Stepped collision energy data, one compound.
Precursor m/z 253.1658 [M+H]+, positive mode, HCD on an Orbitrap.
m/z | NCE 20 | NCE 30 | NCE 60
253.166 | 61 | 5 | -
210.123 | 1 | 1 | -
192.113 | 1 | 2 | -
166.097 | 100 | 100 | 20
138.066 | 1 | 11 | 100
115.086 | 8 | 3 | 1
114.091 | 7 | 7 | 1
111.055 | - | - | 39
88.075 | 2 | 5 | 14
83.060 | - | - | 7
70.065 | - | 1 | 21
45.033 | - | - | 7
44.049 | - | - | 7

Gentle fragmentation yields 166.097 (C8H12N3O+) as the main ion, while stronger fragmentation makes 138.066 (C6H8N3O+) the main ion.
Fragments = 166.097 C8H12N3O+; 138.066 C6H8N3O+; 111.055 C5H7N2O+; 88.075 C4H10NO+; 70.065 C4H8N+
Formula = C12H20N4O2
Smiles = CCn1ccnc(N2CCN(CCO)CC2)c1=O
